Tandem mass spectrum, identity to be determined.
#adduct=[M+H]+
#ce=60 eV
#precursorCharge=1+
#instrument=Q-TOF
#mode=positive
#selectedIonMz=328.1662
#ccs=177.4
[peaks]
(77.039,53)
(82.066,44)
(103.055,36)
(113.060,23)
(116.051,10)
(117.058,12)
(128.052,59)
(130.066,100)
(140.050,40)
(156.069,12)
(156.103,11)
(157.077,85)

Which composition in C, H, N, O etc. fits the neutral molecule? C18H21N3O3
Structure, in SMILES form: COC(=O)C1CCN(C(=O)Cn2ccc(-c3ccccc3)n2)CC1
